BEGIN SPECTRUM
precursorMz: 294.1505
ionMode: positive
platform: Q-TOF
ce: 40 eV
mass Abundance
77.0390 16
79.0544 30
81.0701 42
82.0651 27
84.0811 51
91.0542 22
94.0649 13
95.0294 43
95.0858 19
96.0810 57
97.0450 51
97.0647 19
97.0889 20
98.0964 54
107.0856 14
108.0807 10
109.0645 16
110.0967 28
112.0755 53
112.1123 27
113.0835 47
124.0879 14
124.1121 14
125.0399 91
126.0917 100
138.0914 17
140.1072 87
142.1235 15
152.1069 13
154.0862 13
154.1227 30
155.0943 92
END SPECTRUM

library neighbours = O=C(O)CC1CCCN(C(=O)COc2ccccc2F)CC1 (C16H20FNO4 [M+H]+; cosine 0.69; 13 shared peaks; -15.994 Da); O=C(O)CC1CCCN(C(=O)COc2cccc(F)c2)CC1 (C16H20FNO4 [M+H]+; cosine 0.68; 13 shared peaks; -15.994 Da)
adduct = [M+H]+
formula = C16H20FNO3
diagnostic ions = 84.0811 = tetrahydropyridinium (piperidine type)
smiles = O=C(COc1ccc(F)cc1)N1CCCC2(CCOC2)C1
